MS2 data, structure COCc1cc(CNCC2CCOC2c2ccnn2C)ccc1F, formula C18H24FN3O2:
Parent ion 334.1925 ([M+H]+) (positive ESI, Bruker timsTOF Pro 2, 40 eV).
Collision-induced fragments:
strong (>30%): 153.103 [C8H13N2O+] 123.061 [C8H8F+]
medium (5-30%): 203.098 153.071 [C9H10FO+] 103.055 [C8H7+]
weak (<5%): 183.092 151.087 137.072 135.093 123.093 122.084 [C7H10N2+] 77.040
Ion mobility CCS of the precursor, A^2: 178.9
